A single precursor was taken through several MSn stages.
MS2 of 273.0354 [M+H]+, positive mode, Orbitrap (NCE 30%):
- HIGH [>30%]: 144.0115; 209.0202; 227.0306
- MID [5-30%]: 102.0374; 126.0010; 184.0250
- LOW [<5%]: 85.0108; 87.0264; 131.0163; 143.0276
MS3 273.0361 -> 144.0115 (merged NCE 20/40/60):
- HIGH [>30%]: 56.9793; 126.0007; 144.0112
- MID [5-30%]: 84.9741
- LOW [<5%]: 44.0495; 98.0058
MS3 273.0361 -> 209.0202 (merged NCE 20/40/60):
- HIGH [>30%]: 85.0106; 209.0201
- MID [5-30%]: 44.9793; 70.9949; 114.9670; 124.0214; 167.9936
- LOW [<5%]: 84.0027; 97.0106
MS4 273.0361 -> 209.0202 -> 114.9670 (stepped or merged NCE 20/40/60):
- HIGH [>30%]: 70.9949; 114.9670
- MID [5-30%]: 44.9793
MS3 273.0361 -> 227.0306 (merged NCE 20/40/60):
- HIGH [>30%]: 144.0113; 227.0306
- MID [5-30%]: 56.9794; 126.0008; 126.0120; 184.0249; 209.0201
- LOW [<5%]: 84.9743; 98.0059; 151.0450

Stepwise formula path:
C10H13N2O3S2+ -(C5H7NOS)-> C5H6NO2S+
C10H13N2O3S2+ -(CH4O3)-> C9H9N2S2+
C10H13N2O3S2+ -(CH2O2)-> C9H11N2OS2+
Q: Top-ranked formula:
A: C10H12N2O3S2
Q: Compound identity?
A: 3-(2-Methylthiazole-4-carboxamido)tetrahydrothiophene-3-carboxylic acid
Q: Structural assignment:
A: Cc1nc(C(=O)NC2(C(=O)O)CCSC2)cs1
